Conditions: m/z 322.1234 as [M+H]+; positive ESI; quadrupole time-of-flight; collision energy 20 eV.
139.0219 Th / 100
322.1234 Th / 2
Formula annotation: C15H19N3O3S. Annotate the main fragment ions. 139.0219 C7H7OS+. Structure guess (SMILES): COC1CC(c2nc(C)no2)N(C(=O)c2cc(C)sc2C)C1. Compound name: 5-[(2R,4S)-1-(2,5-dimethylthiophene-3-carbonyl)-4-methoxypyrrolidin-2-yl]-3-methyl-1,2,4-oxadiazole.
